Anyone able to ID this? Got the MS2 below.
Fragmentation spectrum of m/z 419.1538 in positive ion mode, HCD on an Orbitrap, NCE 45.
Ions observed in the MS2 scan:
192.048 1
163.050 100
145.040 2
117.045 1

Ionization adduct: [M+H]+
Suggest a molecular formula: C23H22N4O2S
Best-matching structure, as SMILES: COc1ccccc1-c1csc(C2CCN(C(=O)c3cn4ccccc4n3)CC2)n1
